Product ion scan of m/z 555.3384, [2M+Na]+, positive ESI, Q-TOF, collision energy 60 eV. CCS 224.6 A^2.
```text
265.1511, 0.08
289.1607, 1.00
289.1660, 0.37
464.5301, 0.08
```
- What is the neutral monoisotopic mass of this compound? 266.1743
- Elemental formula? C13H22N4O2
- Total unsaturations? 5
